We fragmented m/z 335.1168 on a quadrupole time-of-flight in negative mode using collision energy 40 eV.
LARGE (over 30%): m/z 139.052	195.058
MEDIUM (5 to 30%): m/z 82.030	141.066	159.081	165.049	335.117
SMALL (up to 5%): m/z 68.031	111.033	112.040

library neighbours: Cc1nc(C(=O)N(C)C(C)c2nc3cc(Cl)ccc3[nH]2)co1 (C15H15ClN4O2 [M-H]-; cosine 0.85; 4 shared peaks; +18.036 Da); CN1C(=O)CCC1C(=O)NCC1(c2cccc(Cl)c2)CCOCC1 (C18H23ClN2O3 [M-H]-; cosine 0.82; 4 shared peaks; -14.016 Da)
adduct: [M-H]-
neutral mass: 336.1241
formula: C17H21ClN2O3
precursor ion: C17H20ClN2O3-
fragments: 195.058 C11H12ClO-; 165.049 C10H10Cl-; 159.081 C11H11O-; 141.066 C6H9N2O2-; 139.052 C6H7N2O2-; 82.030 C4H4NO-
smiles: O=C1CCC(C(=O)NCC2(c3cccc(Cl)c3)CCOCC2)N1
